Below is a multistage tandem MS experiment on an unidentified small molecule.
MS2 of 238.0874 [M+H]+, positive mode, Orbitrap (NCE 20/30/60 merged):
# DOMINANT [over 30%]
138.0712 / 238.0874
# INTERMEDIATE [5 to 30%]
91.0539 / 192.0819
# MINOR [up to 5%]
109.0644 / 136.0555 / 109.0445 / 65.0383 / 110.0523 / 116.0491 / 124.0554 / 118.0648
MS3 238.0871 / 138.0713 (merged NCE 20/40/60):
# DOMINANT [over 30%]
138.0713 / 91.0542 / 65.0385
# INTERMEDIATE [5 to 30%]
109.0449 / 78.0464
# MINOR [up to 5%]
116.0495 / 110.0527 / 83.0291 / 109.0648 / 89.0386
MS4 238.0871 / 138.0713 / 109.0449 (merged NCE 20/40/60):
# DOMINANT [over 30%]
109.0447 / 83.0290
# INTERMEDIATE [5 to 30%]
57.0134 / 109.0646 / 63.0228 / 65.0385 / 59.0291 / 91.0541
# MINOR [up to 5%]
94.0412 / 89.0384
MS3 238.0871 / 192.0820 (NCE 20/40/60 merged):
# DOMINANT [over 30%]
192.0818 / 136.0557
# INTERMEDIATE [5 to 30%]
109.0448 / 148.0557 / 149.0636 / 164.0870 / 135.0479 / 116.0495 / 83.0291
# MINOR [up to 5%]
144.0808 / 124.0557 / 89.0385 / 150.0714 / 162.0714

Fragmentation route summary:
C12H13FNO3+, minus C4H4O3 gives C8H9FN+, minus CH3N gives C7H6F+
C12H13FNO3+, minus CH2O2 gives C11H11FNO+
{"formula": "C12H12FNO3", "smiles": "Cc1ccc(N2CC(C(=O)O)CC2=O)c(F)c1", "name": "1-(2-fluoro-4-methylphenyl)-5-oxopyrrolidine-3-carboxylic acid"}
